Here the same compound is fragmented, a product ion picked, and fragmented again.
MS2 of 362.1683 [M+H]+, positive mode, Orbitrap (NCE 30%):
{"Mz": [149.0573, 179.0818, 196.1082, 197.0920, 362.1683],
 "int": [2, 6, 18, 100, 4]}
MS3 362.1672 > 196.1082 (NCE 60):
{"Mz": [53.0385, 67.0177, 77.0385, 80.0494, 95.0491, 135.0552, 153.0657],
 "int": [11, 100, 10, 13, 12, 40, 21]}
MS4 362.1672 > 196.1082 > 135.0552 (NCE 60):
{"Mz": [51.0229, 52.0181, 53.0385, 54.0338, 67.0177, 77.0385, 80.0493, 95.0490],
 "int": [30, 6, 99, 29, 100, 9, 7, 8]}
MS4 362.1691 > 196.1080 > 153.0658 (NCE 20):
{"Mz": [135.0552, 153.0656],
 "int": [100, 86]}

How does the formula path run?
C16H23F3N3O3+ -(C7H9F3O)-> C9H14N3O2+ -(C2H7NO)-> C7H7N2O+
C16H23F3N3O3+ -(C7H9F3O)-> C9H14N3O2+ -(C2H5N)-> C7H9N2O2+
Formula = C16H22F3N3O3
Smiles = CC1Cc2c(C(=O)NC3CCC(O)(C(F)(F)F)CC3)n[nH]c2C(C)O1
